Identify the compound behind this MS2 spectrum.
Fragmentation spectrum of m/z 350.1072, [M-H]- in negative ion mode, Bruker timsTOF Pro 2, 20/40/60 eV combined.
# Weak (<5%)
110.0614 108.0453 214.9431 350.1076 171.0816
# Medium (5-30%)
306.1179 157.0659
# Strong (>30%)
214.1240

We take [M-H]-, so the intact neutral weighs 350.1072 + 1.0073 = 351.1145 Da.
Accurate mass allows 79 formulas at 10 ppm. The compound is C17H21NO5S (+1.2 ppm, 8 rings plus double bonds).
Product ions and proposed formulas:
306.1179 C16H20NO3S-, loss of carbon dioxide (CO2)
214.1240 C14H16NO-, loss of C3H4O4S
157.0659 C11H9O-, loss of C6H11NO4S
110.0614 C6H8NO-, loss of C11H12O4S
Substructure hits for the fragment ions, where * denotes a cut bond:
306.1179 *C1CS(=O)(=O)CCN1C(=O)CC1CC(c2ccccc2)C1
214.1240 *CCN(*)C(=O)CC1CC(c2ccccc2)C1
The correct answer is 1,1-dioxo-4-[2-(3-phenylcyclobutyl)acetyl]-1lambda6-thiomorpholine-3-carboxylic acid, C17H21NO5S, SMILES O=C(O)C1CS(=O)(=O)CCN1C(=O)CC1CC(c2ccccc2)C1.
